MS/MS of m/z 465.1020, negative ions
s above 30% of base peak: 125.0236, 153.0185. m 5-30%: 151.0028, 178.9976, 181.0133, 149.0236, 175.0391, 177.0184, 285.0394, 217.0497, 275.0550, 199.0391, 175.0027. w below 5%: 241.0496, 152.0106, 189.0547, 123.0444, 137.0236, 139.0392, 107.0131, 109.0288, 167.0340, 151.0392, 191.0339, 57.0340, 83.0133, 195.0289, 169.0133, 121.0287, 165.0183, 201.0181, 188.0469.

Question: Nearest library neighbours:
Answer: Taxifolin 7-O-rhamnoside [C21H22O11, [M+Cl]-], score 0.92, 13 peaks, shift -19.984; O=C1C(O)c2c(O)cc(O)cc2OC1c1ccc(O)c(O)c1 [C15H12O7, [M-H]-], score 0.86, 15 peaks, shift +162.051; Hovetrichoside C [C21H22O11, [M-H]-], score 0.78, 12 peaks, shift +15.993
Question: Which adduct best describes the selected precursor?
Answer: [M-H]-
Question: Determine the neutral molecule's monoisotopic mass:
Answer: 466.1111
Question: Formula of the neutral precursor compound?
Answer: C21H22O12
Question: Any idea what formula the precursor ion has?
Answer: C21H21O12-
Question: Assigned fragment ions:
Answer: 153.0185 C7H5O4-; 151.0028 C7H3O4-; 125.0236 C6H5O3-
Question: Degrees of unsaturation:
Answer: 11
Question: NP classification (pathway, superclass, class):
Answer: Shikimates and Phenylpropanoids > Flavonoids > Dihydroflavonols
Question: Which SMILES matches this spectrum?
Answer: O=C1c2c(O)cc(OC3OC(CO)C(O)C(O)C3O)cc2OC(c2ccc(O)c(O)c2)C1O
Question: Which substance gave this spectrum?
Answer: Taxifolin 7-glucoside
Question: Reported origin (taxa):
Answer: Rhododendron prunifolium, Rhododendron bakeri
Question: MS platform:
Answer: Orbitrap ID-X
Question: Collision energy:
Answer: NCE 60
